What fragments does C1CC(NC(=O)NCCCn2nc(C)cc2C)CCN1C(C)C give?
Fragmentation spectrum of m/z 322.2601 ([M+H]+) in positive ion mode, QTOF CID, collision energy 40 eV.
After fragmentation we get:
{"Mz": [82.065, 84.081, 109.076, 113.034, 113.071, 124.113, 126.128, 127.087, 137.108, 141.066, 169.134, 180.114],
 "ab": [4, 33, 8, 8, 4, 4, 31, 36, 60, 24, 100, 52],
 "assignment": ["C5H8N+", "C5H10N+", "C6H9N2+", "", "C5H9N2O+", "C8H14N+", "C8H16N+", "C6H11N2O+", "C8H13N2+", "", "C9H17N2O+", "C9H14N3O+"]}
